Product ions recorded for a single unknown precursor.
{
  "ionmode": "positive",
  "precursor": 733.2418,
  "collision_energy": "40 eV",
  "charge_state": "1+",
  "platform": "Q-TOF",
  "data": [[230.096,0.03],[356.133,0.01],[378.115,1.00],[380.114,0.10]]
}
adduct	[2M+Na]+
formula	C17H22FNO4S
smiles	CC(C(=O)N1CCCc2cccc(F)c21)S(=O)(=O)C1CCOCC1
